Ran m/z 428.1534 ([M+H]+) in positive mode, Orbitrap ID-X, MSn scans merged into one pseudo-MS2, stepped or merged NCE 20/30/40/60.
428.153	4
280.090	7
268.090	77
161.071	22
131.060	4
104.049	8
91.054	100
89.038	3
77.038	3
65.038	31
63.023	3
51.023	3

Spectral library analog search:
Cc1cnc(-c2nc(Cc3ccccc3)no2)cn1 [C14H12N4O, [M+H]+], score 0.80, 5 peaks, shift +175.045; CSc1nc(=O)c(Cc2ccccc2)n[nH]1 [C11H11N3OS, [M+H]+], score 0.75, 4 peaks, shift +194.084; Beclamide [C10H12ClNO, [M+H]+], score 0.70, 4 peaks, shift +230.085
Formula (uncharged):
C24H21N5OS
Peak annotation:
268.090 C15H14N3S+; 161.071 C9H9N2O+; 91.054 C7H7+
Functional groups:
nitrile, thioether, benzene ring, pyridine
Structure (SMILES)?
Cc1[nH]c(=O)c(C#N)c(C)c1CSc1nnc(-c2ccccc2)n1Cc1ccccc1
